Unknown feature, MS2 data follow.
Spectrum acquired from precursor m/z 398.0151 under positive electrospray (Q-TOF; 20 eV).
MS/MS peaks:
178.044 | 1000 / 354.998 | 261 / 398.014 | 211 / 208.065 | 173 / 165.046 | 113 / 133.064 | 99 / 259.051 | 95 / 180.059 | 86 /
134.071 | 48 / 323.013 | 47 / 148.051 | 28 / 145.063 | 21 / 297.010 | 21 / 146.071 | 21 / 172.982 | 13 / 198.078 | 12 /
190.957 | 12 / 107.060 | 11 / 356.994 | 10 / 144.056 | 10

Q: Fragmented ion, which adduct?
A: [M+H]+
Q: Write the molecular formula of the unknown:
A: C14H12ClN5O3S2
Q: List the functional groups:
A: phenol, aniline nitrogen, sulfonamide, thioether, benzene ring, aryl chloride
Q: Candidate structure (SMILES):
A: CSc1nnnn1-c1cccc(NS(=O)(=O)c2cccc(Cl)c2O)c1
